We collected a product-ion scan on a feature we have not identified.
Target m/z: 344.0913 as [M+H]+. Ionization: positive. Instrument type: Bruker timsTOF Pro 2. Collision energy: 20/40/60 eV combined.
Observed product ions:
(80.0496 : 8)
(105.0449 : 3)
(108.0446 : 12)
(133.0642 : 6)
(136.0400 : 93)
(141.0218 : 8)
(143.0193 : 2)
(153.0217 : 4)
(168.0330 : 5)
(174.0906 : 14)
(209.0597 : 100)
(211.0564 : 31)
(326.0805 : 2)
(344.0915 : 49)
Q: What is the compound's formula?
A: C16H14ClN5O2
Q: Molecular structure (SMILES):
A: Cc1ccc(C(=O)Nc2ccc(-c3n[nH]c(C)n3)c(Cl)c2)c(=O)[nH]1
Q: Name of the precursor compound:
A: N-[3-chloro-4-(5-methyl-1H-1,2,4-triazol-3-yl)phenyl]-6-methyl-2-oxo-1,2-dihydropyridine-3-carboxamide
